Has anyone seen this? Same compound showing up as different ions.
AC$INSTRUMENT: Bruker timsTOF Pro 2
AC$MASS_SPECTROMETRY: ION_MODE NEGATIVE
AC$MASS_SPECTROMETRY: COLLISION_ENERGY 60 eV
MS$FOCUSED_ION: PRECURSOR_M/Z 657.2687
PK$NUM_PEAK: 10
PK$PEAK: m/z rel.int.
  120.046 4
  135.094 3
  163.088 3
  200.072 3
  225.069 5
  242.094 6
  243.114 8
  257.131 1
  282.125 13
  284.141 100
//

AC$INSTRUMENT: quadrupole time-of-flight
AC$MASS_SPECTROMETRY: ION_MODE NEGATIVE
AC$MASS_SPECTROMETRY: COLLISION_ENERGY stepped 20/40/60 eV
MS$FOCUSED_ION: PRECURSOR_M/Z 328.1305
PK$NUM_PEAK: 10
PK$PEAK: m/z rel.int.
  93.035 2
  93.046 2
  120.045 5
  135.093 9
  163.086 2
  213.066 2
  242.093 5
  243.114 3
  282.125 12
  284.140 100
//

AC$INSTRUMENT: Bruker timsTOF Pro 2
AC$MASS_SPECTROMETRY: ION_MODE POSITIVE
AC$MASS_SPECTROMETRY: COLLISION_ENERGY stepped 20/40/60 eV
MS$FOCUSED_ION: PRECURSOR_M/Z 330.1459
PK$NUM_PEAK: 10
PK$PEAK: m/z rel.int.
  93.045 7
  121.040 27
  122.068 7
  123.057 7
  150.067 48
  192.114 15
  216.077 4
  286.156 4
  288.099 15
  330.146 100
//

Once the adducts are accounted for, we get 329.1380 from 657.2687 as [2M-H]-; 329.1378 from 328.1305 as [M-H]-; 329.1386 from 330.1459 as [M+H]+.
FORMULA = C17H19N3O4
FRAGMENTS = from the [2M-H]- precursor, 284.141 C16H18N3O2-, 282.125 C16H16N3O2-, 242.094 C13H12N3O2-, 135.094 C8H11N2-, 120.046 C7H6NO-
SMILES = CC(C)Nc1ccc(C(=O)N2CCc3occc3C2C(=O)O)cn1
